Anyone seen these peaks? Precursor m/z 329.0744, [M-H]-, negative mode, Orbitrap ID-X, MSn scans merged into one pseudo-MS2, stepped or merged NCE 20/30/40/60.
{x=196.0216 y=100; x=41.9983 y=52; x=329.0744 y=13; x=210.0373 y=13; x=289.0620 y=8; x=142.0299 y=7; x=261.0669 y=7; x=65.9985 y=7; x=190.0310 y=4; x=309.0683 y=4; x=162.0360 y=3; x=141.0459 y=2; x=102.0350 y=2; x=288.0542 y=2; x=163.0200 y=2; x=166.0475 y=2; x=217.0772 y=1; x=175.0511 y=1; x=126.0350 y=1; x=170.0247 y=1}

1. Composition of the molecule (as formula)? C17H12F2N2O3
2. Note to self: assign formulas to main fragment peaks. 289.0620 C17H9N2O3-, 210.0373 C10H6F2NO2-, 196.0216 C9H4F2NO2-, 142.0299 C9H4NO-, 41.9983 CNO-
3. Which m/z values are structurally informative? 41.9983 = cyanate
4. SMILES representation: O=C(CN1C(=O)c2ccccc2C(F)(F)C1=O)Nc1ccccc1
